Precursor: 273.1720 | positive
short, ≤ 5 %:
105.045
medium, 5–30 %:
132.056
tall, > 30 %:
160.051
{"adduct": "[M+H]+", "formula": "C15H20N4O", "smiles": "Cc1ccn2ncc(C(=O)N3C(C)CCC3(C)C)c2n1", "instrument": "Bruker timsTOF Pro 2", "collision_energy": "40 eV", "ccs": "163.3"}
